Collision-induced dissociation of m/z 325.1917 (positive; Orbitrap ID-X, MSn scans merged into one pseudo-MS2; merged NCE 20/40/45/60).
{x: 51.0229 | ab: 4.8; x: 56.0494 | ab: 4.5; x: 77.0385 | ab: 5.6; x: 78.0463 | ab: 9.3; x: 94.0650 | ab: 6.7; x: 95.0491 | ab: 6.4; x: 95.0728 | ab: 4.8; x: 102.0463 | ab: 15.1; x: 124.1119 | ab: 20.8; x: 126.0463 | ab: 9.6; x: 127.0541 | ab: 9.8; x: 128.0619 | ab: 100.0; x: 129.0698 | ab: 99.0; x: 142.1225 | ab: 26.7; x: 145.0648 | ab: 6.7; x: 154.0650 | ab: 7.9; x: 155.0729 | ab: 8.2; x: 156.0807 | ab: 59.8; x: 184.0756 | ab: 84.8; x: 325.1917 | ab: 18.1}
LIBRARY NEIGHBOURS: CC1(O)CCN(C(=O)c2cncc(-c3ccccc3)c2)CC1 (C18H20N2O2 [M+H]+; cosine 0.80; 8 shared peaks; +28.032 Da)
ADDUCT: [M+H]+
NEUTRAL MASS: 324.1838
CANDIDATE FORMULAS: C15H27F3N2S (-0.9 ppm), C14H30Cl2N4 (-1.0 ppm), C11H26FN6O2P (+1.6 ppm), C20H24N2O2 (+2.0 ppm), C12H28N4O4S (+4.0 ppm); 14 CHNOPSFCl formulas within 5 ppm
FORMULA: C20H24N2O2
PRECURSOR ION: C20H25N2O2+
FRAGMENTS: 184.0756 C12H10NO+, 156.0807 C11H10N+, 142.1225 C8H16NO+
DIAGNOSTIC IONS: 77.0385 = phenyl
NAME: [4-ethyl-1-(5-phenylpyridine-3-carbonyl)piperidin-4-yl]methanol
SMILES: CCC1(CO)CCN(C(=O)c2cncc(-c3ccccc3)c2)CC1
